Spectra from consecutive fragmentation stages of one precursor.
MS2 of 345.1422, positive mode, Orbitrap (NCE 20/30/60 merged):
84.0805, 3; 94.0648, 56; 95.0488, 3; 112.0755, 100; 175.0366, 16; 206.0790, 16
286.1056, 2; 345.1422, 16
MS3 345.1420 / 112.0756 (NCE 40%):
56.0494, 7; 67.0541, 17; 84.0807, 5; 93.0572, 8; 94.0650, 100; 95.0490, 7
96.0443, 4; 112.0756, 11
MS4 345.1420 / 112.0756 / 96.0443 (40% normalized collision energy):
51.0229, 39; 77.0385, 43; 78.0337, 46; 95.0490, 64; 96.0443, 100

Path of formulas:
C16H20F3N2O3+, minus C10H10F3NO2 gives C6H10NO+, minus CH4 gives C5H6NO+
Q: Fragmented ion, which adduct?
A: [M+H]+
Q: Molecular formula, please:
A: C16H19F3N2O3
Q: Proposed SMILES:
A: CN(Cc1ccc(OC(F)(F)F)cc1)C(=O)C1CC2OCCC2N1
